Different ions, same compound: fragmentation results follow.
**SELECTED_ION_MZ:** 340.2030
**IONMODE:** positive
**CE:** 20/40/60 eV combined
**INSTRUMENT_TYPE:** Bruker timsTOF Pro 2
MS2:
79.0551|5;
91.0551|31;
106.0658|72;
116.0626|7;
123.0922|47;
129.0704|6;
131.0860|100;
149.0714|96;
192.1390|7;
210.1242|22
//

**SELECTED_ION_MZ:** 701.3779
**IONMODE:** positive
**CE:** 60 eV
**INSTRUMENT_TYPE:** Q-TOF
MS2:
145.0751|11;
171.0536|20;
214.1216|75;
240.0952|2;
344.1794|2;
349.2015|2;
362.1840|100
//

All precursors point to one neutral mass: 339.1957 from 340.2030 as [M+H]+, 339.1943 from 701.3779 as [2M+Na]+.
Q: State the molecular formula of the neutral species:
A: C20H25N3O2
Q: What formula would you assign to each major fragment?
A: from the [2M+Na]+ precursor, 362.1840 C20H25N3NaO2+; 214.1216 C14H16NO+; 171.0536 C8H8N2NaO+; 145.0751 C9H9N2+
Q: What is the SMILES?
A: C(O)CN(C(=O)NCc1ncccc1C)C1CCCc2ccccc21
